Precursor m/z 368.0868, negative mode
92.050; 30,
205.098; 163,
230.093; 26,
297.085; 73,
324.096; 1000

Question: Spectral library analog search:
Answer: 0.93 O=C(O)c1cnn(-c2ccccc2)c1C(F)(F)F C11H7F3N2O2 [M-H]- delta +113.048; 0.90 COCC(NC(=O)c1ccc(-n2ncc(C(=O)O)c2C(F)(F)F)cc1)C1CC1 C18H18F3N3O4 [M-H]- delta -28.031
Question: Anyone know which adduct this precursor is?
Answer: [M-H]-
Question: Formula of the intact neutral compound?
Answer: C16H14F3N3O4
Question: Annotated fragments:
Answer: 324.096 C15H13F3N3O2-
Question: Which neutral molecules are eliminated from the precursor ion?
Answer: CO2 (carbon dioxide) to 324.096
Question: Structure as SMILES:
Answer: O=C(O)c1cnn(-c2ccc(C(=O)N3CCOCC3)cc2)c1C(F)(F)F
Question: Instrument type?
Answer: Bruker timsTOF Pro 2
Question: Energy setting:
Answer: stepped 20/40/60 eV
Question: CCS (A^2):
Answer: 202.5
